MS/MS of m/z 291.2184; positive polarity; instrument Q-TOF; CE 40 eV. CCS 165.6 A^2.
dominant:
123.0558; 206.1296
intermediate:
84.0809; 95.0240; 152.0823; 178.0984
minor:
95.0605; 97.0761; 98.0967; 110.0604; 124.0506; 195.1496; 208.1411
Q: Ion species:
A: [M+H]+
Q: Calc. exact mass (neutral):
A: 290.2107
Q: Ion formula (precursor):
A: C16H27N4O+
Q: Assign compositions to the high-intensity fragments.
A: 206.1296 C11H16N3O+, 178.0984 C9H12N3O+, 152.0823 C7H10N3O+, 123.0558 C6H7N2O+, 95.0240 C4H3N2O+
Q: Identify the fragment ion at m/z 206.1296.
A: C11H16N3O+
Q: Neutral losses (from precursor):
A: C5H11N (piperidine) to 206.1296
Q: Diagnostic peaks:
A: 84.0809 = tetrahydropyridinium (piperidine type)
Q: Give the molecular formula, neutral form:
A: C16H26N4O
Q: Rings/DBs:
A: 6
Q: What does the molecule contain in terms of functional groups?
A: amide, tertiary amine, piperidine, imidazole
Q: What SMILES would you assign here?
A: CCn1ccnc1C(=O)N1CCCC(N2CCCCC2)C1
